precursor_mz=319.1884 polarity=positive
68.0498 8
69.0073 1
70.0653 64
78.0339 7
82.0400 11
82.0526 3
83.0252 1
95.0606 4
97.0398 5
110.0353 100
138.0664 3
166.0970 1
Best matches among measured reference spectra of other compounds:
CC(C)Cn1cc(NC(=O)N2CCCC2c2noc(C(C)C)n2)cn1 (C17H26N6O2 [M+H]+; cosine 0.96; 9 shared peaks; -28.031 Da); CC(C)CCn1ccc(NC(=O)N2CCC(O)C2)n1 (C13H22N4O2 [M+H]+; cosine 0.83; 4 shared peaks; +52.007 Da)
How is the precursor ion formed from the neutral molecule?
[M+H]+
Top-ranked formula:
C15H22N6O2
Main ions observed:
110.0353 C4H4N3O+; 82.0400 C3H4N3+; 78.0339 C5H4N+; 70.0653 C4H8N+; 68.0498 C4H6N+
Key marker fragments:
70.0653 = pyrrolinium (proline/pyrrolidine immonium)
Elucidated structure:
Cc1nc(C2CCCN2C(=O)Nc2cnn(CC(C)C)c2)no1
MS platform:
Bruker timsTOF Pro 2
Energy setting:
60 eV
CCS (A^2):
181.9
